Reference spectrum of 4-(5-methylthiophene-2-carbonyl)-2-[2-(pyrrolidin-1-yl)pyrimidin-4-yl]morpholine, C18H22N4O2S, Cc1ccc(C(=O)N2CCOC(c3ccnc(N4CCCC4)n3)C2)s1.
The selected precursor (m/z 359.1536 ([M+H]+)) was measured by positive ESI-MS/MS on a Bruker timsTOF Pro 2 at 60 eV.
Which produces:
125.0060 (100%) (C6H5OS+)
150.0668 (19%) (C7H8N3O+)
97.0110 (8%) (C5H5S+)
108.0560 (7%) (C5H6N3+)
192.1137 (6%) (C10H14N3O+)
168.0478 (5%) (C8H10NOS+)
127.0024 (5%)
190.0979 (4%) (C10H12N3O+)
